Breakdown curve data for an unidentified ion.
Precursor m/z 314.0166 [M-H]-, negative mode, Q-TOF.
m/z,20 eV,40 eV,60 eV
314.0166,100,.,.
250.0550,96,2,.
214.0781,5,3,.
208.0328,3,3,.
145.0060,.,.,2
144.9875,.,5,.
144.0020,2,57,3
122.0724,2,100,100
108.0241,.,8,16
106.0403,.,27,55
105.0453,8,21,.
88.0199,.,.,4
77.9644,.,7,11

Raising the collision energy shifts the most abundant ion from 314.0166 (C12H10ClFN3O2S-) to 122.0724 (C6H8N3-).
FORMULA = C12H11ClFN3O2S
SMILES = Cc1cc(C)nc(NS(=O)(=O)c2cc(F)ccc2Cl)n1
